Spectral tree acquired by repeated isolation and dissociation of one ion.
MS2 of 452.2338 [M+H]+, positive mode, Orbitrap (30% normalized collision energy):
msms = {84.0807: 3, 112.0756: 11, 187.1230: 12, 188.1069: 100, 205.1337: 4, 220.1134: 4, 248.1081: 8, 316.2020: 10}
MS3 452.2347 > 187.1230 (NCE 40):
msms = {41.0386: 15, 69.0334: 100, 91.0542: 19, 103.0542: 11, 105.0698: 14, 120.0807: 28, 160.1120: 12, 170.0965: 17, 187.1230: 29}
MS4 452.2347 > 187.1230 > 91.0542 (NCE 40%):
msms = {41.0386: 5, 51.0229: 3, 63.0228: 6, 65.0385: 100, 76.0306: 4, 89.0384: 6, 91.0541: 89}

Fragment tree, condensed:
C26H31FN3O3+ -(C14H16FNO3)-> C12H15N2+ -(C5H8N2)-> C7H7+
Question: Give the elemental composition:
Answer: C26H30FN3O3
Question: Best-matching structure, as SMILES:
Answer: O=C(NC(CN1CCCC1=O)c1ccccc1)C1CCCN(C(=O)Cc2ccc(F)cc2)C1
